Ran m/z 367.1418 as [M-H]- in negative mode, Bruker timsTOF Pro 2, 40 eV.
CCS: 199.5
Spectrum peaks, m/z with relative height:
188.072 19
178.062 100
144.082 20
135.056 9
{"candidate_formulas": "C13H25ClF4N2O3 (+0.3 ppm), C19H20N4O4 (+1.7 ppm), C19H23ClF2N2O (+6.5 ppm); 84 CHNOPSFCl formulas within 10 ppm", "formula": "C19H20N4O4", "precursor_ion": "C19H19N4O4-", "smiles": "Cc1cc(C)cc(C(=O)NCC(=O)Nc2cc(C(N)=O)cc(C(N)=O)c2)c1"}
